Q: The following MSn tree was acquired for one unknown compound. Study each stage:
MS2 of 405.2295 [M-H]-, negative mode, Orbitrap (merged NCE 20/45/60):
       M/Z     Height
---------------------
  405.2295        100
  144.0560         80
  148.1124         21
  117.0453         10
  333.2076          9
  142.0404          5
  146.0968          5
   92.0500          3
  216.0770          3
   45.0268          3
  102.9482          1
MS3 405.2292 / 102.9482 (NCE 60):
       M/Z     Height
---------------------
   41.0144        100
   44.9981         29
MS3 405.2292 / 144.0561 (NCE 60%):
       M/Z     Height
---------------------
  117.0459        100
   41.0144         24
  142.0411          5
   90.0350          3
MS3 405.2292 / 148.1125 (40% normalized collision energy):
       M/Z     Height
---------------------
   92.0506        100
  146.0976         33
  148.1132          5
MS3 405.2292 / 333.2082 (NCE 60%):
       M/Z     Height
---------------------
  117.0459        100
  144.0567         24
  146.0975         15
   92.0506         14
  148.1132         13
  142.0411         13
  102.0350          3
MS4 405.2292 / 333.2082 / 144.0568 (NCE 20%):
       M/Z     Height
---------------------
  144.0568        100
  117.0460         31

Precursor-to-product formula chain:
C24H29N4O2-, minus C16H23NO2 gives C8H6N3-
C24H29N4O2-, minus C14H15N3O2 gives C10H14N-
C24H29N4O2-, minus C3H4O2 gives C21H25N4-, minus C13H19N gives C8H6N3-
Q: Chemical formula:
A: C24H30N4O2
Q: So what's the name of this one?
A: ethyl 4-({3-[butyl(phenyl)amino]propyl}amino)quinazoline-2-carboxylate
Q: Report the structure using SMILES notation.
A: CCCCN(CCCNc1nc(C(=O)OCC)nc2ccccc12)c1ccccc1
